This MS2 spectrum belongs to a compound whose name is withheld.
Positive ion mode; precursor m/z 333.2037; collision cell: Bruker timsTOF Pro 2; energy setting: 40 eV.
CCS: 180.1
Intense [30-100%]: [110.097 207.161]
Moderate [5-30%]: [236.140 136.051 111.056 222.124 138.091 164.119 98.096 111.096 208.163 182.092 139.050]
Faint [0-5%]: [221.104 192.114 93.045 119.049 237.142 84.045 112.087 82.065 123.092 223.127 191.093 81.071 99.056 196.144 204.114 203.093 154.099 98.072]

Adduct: [M+H]+
Formula: C16H24N6O2
Smiles: Cc1nc(C)n(CC2CCCN(CC(=O)Nc3cc(C)on3)C2)n1
